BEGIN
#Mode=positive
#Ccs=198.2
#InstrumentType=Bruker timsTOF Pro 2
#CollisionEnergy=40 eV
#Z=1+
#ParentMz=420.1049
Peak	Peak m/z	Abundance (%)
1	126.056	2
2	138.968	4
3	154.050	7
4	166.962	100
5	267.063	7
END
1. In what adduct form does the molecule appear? [M+H]+
2. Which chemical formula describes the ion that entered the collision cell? C19H22N3O4S2+
3. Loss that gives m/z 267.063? C7H7NO3
4. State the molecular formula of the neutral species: C19H21N3O4S2
5. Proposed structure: CN(C(=O)c1cc2sccc2s1)C1CCN(C(=O)CCN2C(=O)CCC2=O)C1
